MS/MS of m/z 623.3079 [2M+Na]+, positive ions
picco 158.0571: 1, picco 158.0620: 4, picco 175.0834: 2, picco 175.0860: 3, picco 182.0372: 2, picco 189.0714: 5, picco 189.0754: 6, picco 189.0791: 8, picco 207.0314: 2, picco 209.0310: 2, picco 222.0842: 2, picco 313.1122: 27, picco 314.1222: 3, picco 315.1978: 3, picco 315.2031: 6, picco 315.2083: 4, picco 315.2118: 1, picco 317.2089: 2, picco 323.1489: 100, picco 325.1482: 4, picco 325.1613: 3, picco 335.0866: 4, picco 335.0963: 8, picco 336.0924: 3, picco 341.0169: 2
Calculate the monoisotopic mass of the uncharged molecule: 300.1586. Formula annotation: C16H20N4O2. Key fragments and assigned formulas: 323.1489 C16H20N4NaO2+. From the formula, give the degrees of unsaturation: 9. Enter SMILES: COc1ncccc1C(=O)N1CCCC(c2cc(C)[nH]n2)C1. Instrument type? Bruker timsTOF Pro 2. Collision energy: 40 eV. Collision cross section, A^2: 234.4.
